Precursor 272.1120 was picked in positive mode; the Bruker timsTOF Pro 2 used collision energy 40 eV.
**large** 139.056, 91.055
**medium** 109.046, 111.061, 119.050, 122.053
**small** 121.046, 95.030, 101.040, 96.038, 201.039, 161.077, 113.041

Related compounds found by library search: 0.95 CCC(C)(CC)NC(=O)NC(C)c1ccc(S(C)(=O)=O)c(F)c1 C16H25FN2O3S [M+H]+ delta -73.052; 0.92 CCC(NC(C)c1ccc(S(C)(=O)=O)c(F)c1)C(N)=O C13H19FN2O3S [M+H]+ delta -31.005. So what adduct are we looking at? [M+H]+. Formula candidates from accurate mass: C11H12F3N5 (+0.9 ppm), C13H18FNO2S (+1.8 ppm), C10H16F3NO4 (+5.8 ppm), C13H21NOS2 (-6.4 ppm), C13H13N5O2 (-8.1 ppm); 18 CHNOPSFCl formulas within 10 ppm. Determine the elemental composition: C13H18FNO2S. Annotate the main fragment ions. 122.053 C8H7F+; 121.046 C8H6F+; 109.046 C7H6F+. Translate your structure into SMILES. C=C(C)CNC(C)c1ccc(S(C)(=O)=O)c(F)c1. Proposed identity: [1-(3-fluoro-4-methanesulfonylphenyl)ethyl](2-methylprop-2-en-1-yl)amine.
